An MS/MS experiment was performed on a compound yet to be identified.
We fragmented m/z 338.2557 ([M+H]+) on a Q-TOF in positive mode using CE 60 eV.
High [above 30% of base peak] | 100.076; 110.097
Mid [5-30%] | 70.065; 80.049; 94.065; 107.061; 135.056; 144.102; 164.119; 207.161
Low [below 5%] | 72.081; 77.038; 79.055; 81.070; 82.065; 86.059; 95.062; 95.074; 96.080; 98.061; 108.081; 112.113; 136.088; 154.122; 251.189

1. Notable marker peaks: 100.076 = methylene-morpholinium
2. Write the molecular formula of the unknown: C17H31N5O2
3. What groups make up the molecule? alcohol, tertiary amine, piperidine, morpholine
4. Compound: 1-{3-[(3,5-dimethyl-1H-1,2,4-triazol-1-yl)methyl]piperidin-1-yl}-3-(morpholin-4-yl)propan-2-ol
5. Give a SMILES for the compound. Cc1nc(C)n(CC2CCCN(CC(O)CN3CCOCC3)C2)n1
